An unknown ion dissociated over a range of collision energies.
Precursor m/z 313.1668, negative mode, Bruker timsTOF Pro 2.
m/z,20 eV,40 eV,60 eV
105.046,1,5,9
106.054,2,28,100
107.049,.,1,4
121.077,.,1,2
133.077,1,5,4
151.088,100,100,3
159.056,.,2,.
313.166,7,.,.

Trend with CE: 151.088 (C8H11N2O-) dominant early, 106.054 (C6H6N2-) dominant late.
1. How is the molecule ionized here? [M-H]-
2. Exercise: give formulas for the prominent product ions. 151.088 C8H11N2O-, 106.054 C6H6N2-
3. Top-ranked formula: C17H22N4O2
4. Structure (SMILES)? CCc1cnccc1CNC(=O)C1CCCOC1c1cn[nH]c1
